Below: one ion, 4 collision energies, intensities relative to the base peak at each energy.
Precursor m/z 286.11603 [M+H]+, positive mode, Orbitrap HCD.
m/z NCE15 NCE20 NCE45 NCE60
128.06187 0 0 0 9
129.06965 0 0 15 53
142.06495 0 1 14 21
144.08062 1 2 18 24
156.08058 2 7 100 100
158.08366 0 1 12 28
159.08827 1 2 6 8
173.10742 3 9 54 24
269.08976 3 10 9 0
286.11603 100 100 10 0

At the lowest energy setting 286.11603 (C13H15F3N3O+) is the base peak; at the highest, 156.08058 (C11H10N+) is.
{"formula": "C13H14F3N3O", "smiles": "Nc1cc2c(cc1N)C1CC2CN(C(=O)C(F)(F)F)C1"}
